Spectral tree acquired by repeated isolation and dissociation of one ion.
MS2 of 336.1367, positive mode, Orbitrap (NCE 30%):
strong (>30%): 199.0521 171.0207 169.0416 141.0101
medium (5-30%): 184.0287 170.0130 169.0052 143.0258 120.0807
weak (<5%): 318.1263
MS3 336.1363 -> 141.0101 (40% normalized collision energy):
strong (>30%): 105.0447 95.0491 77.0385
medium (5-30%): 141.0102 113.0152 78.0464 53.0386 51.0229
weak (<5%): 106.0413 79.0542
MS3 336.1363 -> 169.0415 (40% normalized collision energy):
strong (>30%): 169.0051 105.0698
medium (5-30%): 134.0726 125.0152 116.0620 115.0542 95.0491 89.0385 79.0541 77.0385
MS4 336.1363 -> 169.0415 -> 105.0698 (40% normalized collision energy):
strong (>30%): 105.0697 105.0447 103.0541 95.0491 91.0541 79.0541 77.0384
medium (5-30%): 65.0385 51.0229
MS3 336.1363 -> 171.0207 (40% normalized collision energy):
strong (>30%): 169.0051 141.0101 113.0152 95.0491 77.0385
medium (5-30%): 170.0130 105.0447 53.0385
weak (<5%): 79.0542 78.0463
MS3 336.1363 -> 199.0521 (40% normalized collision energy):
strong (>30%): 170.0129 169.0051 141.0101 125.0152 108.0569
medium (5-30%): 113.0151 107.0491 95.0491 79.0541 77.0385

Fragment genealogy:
C18H23ClNO3+ -(C11H17NO2)-> C7H6ClO+
C18H23ClNO3+ -(C9H13NO2)-> C9H10ClO+ -(CHClO)-> C8H9+
C18H23ClNO3+ -(C10H15NO)-> C8H8ClO2+
C18H23ClNO3+ -(C8H11NO)-> C10H12ClO2+
- What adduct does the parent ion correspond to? [M+H]+
- From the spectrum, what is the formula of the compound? C18H22ClNO3
- Inferred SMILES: CCOc1c(CNCC(O)c2ccccc2)cc(Cl)cc1OC
